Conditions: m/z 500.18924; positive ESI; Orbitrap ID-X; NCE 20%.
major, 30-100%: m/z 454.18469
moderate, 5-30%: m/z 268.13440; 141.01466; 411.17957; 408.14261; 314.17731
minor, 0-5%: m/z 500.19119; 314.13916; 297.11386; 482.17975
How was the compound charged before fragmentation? [M+H]+. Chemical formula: C27H27F2NO6. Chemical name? Firategrast. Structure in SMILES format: CCOCc1cc(OC)c(-c2ccc(CC(NC(=O)c3c(F)cccc3F)C(=O)O)cc2)c(OC)c1.
